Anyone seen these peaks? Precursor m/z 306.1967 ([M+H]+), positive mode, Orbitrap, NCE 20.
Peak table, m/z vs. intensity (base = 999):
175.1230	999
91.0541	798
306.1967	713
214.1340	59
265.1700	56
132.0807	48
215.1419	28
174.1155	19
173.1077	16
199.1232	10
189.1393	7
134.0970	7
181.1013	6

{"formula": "C20H23N3", "smiles": "N#CCC1CN(Cc2ccccc2)CCN1Cc1ccccc1"}
